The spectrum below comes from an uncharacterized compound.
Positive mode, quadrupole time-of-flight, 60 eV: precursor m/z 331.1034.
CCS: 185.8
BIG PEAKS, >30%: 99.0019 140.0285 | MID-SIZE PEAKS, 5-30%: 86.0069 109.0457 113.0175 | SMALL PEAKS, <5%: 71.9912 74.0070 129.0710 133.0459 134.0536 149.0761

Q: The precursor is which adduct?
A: [M+H]+
Q: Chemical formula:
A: C16H15FN4OS
Q: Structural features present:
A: nitrile, urea, benzene ring, aryl fluoride
Q: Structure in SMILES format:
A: Cc1nsc(NC(=O)NC2CC(c3ccc(F)cc3)C2)c1C#N
Q: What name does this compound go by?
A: 1-(4-cyano-3-methyl-1,2-thiazol-5-yl)-3-[(1r,3r)-3-(4-fluorophenyl)cyclobutyl]urea
